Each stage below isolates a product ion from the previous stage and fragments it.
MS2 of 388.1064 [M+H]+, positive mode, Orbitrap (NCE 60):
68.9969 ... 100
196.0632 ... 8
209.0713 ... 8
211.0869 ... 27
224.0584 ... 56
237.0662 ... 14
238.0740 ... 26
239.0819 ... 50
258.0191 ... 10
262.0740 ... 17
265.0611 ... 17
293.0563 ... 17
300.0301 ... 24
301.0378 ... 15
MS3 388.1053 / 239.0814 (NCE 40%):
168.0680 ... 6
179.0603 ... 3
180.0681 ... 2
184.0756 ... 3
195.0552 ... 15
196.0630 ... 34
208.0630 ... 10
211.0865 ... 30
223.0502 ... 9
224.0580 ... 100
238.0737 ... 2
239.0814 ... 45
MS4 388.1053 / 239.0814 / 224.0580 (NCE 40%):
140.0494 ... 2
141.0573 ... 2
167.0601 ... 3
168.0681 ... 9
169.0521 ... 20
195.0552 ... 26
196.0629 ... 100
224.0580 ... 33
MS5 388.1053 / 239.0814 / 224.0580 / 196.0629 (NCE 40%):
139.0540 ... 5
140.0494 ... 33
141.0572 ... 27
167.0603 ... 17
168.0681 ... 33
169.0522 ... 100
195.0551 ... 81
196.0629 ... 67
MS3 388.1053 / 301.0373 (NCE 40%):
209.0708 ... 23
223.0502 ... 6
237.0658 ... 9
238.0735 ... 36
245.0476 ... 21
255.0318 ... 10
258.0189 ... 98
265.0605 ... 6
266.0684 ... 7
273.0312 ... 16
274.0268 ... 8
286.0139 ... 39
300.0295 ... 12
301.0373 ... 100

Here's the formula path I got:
C19H19ClN3O4+, minus C4H9NO gives C15H10ClN2O3+
FORMULA	C19H18ClN3O4
CLASS	Azoles / Pyrazoles
SMILES	CCNC(=O)c1[nH]nc(-c2cc(Cl)c(O)cc2O)c1-c1ccc(OC)cc1
